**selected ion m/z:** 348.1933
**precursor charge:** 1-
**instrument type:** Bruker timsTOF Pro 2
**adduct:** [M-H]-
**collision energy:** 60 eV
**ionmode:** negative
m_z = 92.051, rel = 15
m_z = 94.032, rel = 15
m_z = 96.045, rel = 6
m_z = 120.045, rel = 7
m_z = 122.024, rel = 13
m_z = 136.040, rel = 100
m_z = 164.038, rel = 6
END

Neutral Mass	349.2002
Formula	C18H27N3O4
Rdbe	7
Groups	amide; tertiary amine; pyridine; piperidine; morpholine
Smiles	Cc1cc(O)cc(=O)n1CC(=O)N1CCCC(CN2CCOCC2)C1
Name	4-hydroxy-6-methyl-1-{2-[(3R)-3-[(morpholin-4-yl)methyl]piperidin-1-yl]-2-oxoethyl}-1,2-dihydropyridin-2-one
